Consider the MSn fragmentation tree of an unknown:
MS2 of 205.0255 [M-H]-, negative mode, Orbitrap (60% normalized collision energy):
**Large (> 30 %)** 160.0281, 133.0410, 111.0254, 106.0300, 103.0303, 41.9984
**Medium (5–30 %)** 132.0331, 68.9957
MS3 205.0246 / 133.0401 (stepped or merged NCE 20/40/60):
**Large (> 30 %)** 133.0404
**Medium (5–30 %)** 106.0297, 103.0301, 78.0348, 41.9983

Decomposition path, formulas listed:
C9H5N2O4-, minus C2O3 gives C7H5N2O-
Question: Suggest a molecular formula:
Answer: C9H6N2O4
Question: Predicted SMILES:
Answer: O=C(O)CN1C(=O)c2ccncc2C1=O
